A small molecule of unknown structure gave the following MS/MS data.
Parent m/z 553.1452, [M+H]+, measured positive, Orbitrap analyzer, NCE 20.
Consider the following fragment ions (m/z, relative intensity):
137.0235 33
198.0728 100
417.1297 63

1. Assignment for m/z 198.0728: C10H10F2NO+
2. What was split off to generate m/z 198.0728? C18H14ClN3O3
3. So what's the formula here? C28H23ClF2N4O4
4. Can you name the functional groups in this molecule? amide; phenol; benzene ring; pyrimidine; aryl chloride
5. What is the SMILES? Cc1cnc(Cl)nc1-c1ccc(N(Cc2ccc(CNC(=O)C(F)F)cc2)C(=O)c2ccc(O)cc2O)cc1
